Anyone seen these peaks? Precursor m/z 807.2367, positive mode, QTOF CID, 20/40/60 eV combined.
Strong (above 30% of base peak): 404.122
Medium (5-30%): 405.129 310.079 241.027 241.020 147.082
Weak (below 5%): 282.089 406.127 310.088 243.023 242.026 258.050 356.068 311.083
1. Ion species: [2M+H]+
2. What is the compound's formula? C20H16F3N3O3
3. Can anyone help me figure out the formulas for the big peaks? 310.079 C14H11F3N3O2+
4. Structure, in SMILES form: o1nc(-c2cccc(C(=O)N3CCCC3c3ccc(O)cc3)c2)nc1C(F)(F)F
